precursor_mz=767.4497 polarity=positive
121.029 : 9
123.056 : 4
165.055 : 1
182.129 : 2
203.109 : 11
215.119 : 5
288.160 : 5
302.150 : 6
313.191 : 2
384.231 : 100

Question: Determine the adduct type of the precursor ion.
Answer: [2M+H]+
Question: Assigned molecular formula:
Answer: C22H29N3O3
Question: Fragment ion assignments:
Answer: 302.150 C16H20N3O3+; 288.160 C17H22NO3+; 123.056 C6H7N2O+; 121.029 C7H5O2+
Question: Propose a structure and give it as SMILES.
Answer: CCn1cc(C2CN(C(=O)c3ccc(OC4CCCCC4)cc3)CCO2)cn1
Question: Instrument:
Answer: Bruker timsTOF Pro 2
Question: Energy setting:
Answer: 20/40/60 eV combined
Question: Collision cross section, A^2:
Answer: 290.8
